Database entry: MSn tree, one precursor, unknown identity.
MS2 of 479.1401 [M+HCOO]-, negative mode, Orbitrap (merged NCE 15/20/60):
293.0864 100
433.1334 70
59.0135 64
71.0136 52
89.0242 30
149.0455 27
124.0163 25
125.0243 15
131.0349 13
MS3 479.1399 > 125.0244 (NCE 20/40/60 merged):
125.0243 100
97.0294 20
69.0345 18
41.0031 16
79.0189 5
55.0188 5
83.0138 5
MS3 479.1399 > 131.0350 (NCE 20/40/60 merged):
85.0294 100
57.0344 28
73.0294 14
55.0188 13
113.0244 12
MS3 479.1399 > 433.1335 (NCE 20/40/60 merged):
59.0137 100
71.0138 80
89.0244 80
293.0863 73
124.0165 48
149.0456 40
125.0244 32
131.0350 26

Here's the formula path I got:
C19H27O14- -(C13H22O11)-> C6H5O3-
C19H27O14- -(C14H20O10)-> C5H7O4-
C19H27O14- -(CH2O2)-> C18H25O12-
FORMULA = C18H26O12
CLASS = Organooxygen compounds / Carbohydrates and carbohydrate conjugates
SMILES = C1(Oc2ccc(O)c(OC)c2)OC(COC2OCC(O)C(O)C2O)C(O)C(O)C1O
NAME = 2-(4-Hydroxy-3-methoxyphenoxy)-6-[(3,4,5-trihydroxyoxan-2-yl)oxymethyl]oxane-3,4,5-triol
